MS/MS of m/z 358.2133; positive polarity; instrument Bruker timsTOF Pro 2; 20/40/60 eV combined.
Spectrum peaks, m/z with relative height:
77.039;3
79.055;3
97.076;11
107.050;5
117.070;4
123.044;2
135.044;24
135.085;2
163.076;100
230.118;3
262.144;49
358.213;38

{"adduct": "[M+H]+", "formula": "C20H27N3O3", "smiles": "COC1CC(c2nc(C)c(C)[nH]2)N(Cc2cccc3c2OCCCO3)C1"}
